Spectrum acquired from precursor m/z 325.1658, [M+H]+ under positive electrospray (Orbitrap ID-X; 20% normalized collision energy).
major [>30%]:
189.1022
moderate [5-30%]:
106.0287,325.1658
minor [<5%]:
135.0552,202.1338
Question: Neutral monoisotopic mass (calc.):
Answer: 324.1586
Question: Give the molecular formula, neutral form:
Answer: C18H20N4O2
Question: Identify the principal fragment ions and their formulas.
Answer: 202.1338 C12H16N3+; 189.1022 C11H13N2O+; 106.0287 C6H4NO+
Question: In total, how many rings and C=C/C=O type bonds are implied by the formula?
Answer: 11
